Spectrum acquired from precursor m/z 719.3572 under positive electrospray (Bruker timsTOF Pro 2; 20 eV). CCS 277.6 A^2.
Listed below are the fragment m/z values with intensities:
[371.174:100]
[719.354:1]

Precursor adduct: [2M+Na]+
Candidate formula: C22H24N2O2
Ion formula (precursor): C44H48N4NaO4+
